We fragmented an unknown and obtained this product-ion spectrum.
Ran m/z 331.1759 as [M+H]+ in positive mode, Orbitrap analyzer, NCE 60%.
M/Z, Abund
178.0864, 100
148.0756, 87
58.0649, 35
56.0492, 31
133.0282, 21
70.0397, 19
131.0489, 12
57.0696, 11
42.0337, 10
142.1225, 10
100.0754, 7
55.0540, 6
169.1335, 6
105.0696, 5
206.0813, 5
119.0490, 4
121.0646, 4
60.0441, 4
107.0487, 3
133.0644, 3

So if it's [M+H]+, the molecule itself is 331.1759 - 1.0073 = 330.1686 Da.
There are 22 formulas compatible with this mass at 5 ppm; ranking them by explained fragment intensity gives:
C17H22N4O3 -1.7 ppm, 100%
C11H23N8O2P +1.4 ppm, 99%
C10H19FN10O2 +3.0 ppm, 99%
C12H23ClN8O +0.9 ppm, 96%
Parsimony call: C17H22N4O3 (-1.7 ppm, RDBE 9) beats C11H23N8O2P, which covers the fragments equally but needs more heteroatom kinds.
Top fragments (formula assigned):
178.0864 C10H12NO2+, loss of C7H11N3O
148.0756 C9H10NO+, loss of C8H13N3O2
133.0282 C8H5O2+, loss of C9H18N4O
131.0489 C9H7O+, loss of C8H16N4O2
70.0397 C2H4N3+, loss of C15H19NO3
58.0649 C3H8N+, loss of C14H15N3O3
57.0696 C4H9+, loss of C13H14N4O3; butyl cation
56.0492 C3H6N+, loss of C14H17N3O3
42.0337 C2H4N+, loss of C15H19N3O3
The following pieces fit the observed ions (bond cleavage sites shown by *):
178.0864 *C(=O)C1c2ccccc2OCCN1*
148.0756 *C1c2ccccc2OCCN1*
133.0282 *c1ccccc1C(*)C(=O)O
70.0397 *c1ncnn1*
With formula C17H22N4O3, the structure that explains the spectrum is CC(C)Cn1ncnc1CN1CCOc2ccccc2C1C(=O)O.
